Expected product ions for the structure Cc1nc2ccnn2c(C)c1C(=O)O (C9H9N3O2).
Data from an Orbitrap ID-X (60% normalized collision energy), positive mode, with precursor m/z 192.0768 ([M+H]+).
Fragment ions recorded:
42.0336:501
53.0383:999
67.0174:588
80.0491:901
108.0552:843
119.0600:400
146.0710:351 "C8H8N3+"
174.0661:298 "C9H8N3O+"
